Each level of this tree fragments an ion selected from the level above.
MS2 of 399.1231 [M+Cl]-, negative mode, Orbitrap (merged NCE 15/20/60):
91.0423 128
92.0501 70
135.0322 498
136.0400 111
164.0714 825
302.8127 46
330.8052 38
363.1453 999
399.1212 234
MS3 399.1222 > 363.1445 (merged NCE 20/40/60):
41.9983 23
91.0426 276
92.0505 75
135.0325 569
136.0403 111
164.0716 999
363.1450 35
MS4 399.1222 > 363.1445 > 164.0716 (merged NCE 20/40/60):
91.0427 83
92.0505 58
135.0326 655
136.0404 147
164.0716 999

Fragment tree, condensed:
C20H20ClN4O3- -(ClH)-> C20H19N4O3- -(C11H9N3O)-> C9H10NO2-
FORMULA: C20H20N4O3
SMILES: CCOC(=O)c1ccc(NC(=O)NCc2ccc(-n3cccn3)cc2)cc1
